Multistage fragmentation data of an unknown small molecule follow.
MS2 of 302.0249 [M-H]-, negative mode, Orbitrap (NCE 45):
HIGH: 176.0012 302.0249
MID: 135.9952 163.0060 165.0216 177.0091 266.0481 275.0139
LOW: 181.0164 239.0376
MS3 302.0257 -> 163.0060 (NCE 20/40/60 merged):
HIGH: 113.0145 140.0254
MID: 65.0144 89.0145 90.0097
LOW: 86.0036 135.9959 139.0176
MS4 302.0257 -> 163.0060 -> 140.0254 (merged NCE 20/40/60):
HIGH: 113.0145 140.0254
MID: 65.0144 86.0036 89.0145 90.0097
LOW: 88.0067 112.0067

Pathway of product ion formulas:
C15H10Cl2N3- -(C7H6ClN)-> C8H4ClN2-
1. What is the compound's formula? C15H11Cl2N3
2. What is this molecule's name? 6-chloro-N-(4-chlorobenzyl)quinazolin-4-amine
3. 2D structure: Clc1ccc(CNc2ncnc3ccc(Cl)cc23)cc1
